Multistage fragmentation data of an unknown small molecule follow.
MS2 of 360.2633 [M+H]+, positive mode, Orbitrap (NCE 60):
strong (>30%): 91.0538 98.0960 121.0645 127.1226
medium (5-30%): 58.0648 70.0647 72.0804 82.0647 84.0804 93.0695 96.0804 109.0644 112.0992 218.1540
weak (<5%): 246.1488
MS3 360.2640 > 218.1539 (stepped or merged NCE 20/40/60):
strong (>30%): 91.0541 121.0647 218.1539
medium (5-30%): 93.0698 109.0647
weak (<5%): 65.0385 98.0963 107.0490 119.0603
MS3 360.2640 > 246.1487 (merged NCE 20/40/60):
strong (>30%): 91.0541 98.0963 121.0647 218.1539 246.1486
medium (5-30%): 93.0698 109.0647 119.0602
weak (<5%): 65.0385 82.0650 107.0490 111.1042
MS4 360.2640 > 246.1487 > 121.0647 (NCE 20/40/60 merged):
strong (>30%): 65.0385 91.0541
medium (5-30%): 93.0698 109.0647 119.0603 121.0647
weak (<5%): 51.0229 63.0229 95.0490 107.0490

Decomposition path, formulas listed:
C21H34N3O2+ -(C7H14N2O)-> C14H20NO+
C21H34N3O2+ -(C6H14N2)-> C15H20NO2+ -(C7H11NO)-> C8H9O+
formula: C21H33N3O2
smiles: Cc1ccccc1OCC(=O)N1CCC(CN2CCN(C)CC2C)CC1
